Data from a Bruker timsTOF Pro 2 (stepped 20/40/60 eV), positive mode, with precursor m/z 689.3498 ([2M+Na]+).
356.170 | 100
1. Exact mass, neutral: 333.1801
2. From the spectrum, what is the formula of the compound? C16H23N5O3
3. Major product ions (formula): 356.170 C16H23N5NaO3+
